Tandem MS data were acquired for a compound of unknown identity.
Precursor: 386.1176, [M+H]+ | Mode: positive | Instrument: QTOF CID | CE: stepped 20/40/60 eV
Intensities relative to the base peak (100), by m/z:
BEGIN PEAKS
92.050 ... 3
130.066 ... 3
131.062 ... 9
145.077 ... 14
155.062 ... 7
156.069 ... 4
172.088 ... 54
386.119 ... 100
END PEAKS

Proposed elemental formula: C19H19N3O4S. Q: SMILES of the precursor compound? COC(=O)Cc1ccc(S(=O)(=O)Nc2cc(C)nn2-c2ccccc2)cc1.
